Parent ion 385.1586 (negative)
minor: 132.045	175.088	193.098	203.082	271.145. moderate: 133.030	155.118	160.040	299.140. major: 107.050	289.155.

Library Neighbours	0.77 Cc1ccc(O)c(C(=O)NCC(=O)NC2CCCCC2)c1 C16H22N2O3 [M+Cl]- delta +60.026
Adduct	[M+HCOO]-
Candidate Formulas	C18H26FO3P (+0.1 ppm), C17H22F2N2O3 (+1.6 ppm), C13H18F2N8O (+9.5 ppm); 45 CHNOPSFCl formulas within 10 ppm
Formula	C17H22F2N2O3
Fragments	299.140 C17H19N2O3-, 289.155 C16H21N2O3-, 160.040 C9H6NO2-, 133.030 C8H5O2-, 107.050 C7H7O-
Smiles	O=C(Cc1ccccc1OC(F)F)NCCNC(=O)C1CCCC1
Name	N-[2-(cyclopentylformamido)ethyl]-2-[2-(difluoromethoxy)phenyl]acetamide
Instrument	Bruker timsTOF Pro 2
Collision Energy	40 eV
Ccs	188.1
